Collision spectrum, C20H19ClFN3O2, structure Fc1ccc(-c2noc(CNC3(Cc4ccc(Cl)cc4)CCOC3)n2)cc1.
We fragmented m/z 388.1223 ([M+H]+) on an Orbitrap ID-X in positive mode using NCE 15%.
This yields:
125.015	146 "C7H6Cl+"
137.051	100 "C7H6FN2+"
151.031	39 "C9H8Cl+"
165.046	27 "C8H6FN2O+"
177.047	709 "C11H10Cl+"
194.072	405 "C9H9FN3O+"
195.057	120 "C11H12ClO+"
224.084	1000 "C12H15ClNO+"
388.122	89 "C20H20ClFN3O2+"
